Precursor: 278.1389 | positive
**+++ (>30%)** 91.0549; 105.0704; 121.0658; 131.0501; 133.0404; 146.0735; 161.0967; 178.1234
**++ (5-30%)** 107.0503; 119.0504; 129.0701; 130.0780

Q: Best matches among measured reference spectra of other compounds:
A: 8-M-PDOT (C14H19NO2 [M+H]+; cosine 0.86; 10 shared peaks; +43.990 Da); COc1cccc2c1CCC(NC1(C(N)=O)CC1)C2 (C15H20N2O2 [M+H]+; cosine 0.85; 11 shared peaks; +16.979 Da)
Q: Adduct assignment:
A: [M+H]+
Q: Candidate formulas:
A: C15H19NO4 (+0.8 ppm), C8H19N7O2S (-1.7 ppm), C10H19F4NO3 (+5.5 ppm), C8H16FN7O3 (+6.3 ppm), C13H24FNS2 (-6.5 ppm); 15 CHNOPSFCl formulas within 10 ppm
Q: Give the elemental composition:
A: C15H19NO4
Q: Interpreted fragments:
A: 178.1234 C11H16NO+; 161.0967 C11H13O+; 146.0735 C10H10O+; 121.0658 C8H9O+; 91.0549 C7H7+
Q: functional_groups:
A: carboxylic acid, amide, methoxy, benzene ring
Q: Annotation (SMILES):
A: COc1ccccc1C1(CNC(=O)C(C)C(=O)O)CC1
Q: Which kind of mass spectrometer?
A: Bruker timsTOF Pro 2
Q: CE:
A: 40 eV
Q: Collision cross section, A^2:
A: 161.3
